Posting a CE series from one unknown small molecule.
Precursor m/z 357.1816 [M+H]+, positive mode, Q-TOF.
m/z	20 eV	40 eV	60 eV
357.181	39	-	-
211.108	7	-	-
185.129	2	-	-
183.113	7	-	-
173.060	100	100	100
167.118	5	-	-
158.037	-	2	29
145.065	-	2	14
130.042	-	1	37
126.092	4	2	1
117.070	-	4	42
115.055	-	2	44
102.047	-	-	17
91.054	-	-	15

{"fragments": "173.060 C11H9O2+, 158.037 C10H6O2+, 145.065 C10H9O+, 130.042 C9H6O+, 117.070 C9H9+, 115.055 C9H7+, 102.047 C8H6+, 91.054 C7H7+", "formula": "C20H24N2O4", "smiles": "CCc1oc2ccccc2c1C(=O)N1CC2COCCC2(C(=O)NC)C1"}
